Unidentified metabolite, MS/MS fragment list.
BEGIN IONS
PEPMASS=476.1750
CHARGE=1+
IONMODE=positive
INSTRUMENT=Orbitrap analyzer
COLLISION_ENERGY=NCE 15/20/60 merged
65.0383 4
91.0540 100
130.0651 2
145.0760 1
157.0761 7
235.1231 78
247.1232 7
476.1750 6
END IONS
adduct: [M+H]+
formula: C25H25N5O3S
smiles: NS(=O)(=O)c1cccc(CNC(=O)NCc2cn(Cc3ccccc3)nc2-c2ccccc2)c1
